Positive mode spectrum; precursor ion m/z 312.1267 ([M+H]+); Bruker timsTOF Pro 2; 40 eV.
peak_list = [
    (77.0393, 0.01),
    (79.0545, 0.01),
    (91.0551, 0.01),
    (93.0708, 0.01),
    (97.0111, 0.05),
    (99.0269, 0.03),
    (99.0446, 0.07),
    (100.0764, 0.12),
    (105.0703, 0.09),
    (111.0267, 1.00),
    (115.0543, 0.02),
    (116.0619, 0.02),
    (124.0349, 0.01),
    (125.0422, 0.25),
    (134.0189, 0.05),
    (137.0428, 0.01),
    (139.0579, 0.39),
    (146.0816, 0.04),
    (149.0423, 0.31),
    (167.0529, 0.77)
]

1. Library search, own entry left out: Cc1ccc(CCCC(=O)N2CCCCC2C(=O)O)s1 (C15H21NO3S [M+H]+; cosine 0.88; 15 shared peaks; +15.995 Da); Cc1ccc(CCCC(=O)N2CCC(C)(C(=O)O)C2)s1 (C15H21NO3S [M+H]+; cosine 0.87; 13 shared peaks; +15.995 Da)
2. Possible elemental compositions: C15H21NO4S (+0.9 ppm), C14H19FN3O2P (-1.5 ppm), C12H23Cl2N3O2 (+8.7 ppm); 36 CHNOPSFCl formulas within 10 ppm
3. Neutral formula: C15H21NO4S
4. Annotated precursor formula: C15H22NO4S+
5. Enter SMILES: Cc1ccc(CCCC(=O)NC2(C(=O)O)CCOCC2)s1
